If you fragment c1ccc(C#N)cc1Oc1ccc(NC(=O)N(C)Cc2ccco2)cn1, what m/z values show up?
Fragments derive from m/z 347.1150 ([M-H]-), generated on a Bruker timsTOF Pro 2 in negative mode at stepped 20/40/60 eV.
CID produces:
BEGIN PEAKS
83.050; 5% [C5H7O-]
92.050; 6% [C6H6N-]
94.030; 26% [C5H4NO-]
110.061; 100% [C6H8NO-]
118.030; 6% [C7H4NO-]
236.046; 2% [C13H6N3O2-]
304.110; 19% [C18H14N3O2-]
347.116; 38% [C19H15N4O3-]
END PEAKS
